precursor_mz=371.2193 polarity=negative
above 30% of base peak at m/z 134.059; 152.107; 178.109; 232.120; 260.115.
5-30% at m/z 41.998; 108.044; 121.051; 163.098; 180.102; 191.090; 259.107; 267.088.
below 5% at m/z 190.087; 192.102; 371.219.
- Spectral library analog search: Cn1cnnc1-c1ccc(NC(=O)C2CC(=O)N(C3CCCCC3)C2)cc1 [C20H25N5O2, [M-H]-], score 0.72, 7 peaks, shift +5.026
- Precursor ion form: [M-H]-
- Elemental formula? C19H28N6O2
- Which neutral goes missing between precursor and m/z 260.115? C7H13N
- Which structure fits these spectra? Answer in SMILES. O=C(Nc1cnc(N2CCNCC2)nc1)C1CC(=O)N(C2CCCCC2)C1
- Instrument: Orbitrap ID-X
- Which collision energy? NCE 60
